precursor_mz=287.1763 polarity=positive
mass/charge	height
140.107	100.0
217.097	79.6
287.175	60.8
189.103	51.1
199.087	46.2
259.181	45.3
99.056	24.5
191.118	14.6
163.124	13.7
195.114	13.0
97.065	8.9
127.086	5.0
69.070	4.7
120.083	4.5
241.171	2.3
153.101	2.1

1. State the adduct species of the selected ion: [M+H-H2O]+
2. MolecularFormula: C17H24N2O3
3. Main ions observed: 217.097 C12H13N2O2+; 189.103 C11H13N2O+; 140.107 C8H14NO+
4. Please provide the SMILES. COCc1ccc(C2CCCN2C(=O)NC2C=CCCC2)o1
5. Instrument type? Bruker timsTOF Pro 2
6. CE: 20 eV
7. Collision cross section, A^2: 171.0
